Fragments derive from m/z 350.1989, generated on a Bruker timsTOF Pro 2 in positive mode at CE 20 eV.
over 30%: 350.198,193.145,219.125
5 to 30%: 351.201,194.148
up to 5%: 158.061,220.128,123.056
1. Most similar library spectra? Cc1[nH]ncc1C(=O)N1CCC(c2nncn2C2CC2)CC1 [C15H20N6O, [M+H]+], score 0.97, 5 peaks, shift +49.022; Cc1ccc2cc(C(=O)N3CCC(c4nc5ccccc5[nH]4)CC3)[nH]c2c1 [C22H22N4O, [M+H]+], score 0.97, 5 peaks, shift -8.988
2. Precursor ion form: [M+H]+
3. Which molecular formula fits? C20H23N5O
4. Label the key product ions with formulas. 219.125 C11H15N4O+, 193.145 C10H17N4+, 158.061 C10H8NO+
5. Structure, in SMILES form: Cc1ccc2[nH]c(C(=O)N3CCC(c4nnc5n4CCC5)CC3)cc2c1
